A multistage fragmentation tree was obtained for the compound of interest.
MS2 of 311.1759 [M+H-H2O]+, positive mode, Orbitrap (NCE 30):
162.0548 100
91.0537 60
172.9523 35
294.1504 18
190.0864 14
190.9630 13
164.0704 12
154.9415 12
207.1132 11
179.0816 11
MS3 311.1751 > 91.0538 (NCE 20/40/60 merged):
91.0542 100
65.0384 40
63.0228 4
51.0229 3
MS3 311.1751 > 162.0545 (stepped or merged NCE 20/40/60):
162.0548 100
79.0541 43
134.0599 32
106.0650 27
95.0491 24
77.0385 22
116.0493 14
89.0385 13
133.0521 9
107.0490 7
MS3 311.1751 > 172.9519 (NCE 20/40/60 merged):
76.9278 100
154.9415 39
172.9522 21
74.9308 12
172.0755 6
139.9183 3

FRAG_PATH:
C19H23N2O2+ -(C12H16N2O2)-> C7H7+
C19H23N2O2+ -(C10H15N)-> C9H8NO2+
1. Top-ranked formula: C19H24N2O3
2. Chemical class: Benzene and substituted derivatives / Benzoic acids and derivatives
3. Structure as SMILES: CC(CCc1ccccc1)NCC(O)c1ccc(O)c(C(N)=O)c1
4. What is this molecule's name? labetalol
